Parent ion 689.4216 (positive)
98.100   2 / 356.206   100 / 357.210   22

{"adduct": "[2M+Na]+", "formula": "C17H27N5O2", "instrument": "Bruker timsTOF Pro 2", "collision_energy": "60 eV", "ccs": "269.4"}
